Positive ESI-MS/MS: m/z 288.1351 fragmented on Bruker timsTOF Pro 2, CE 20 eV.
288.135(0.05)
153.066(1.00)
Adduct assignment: [M+H]+
Neutral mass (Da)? 287.1270
What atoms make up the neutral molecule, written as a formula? C15H17N3O3
Looking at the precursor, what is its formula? C15H18N3O3+
Connectivity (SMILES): c1(C(=O)N2CCOc3ccccc32)ccn(CCOC)n1
